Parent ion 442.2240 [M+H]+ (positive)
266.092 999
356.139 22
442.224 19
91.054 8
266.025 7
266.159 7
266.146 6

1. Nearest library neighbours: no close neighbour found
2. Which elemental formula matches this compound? C26H27N5O2
3. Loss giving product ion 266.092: C11H16N2
4. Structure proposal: COc1ccc(-n2ncc(C(=O)N3CCN(Cc4ccccc4)CC3)c2-n2cccc2)cc1
5. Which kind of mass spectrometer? Orbitrap ID-X
6. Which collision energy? NCE 30
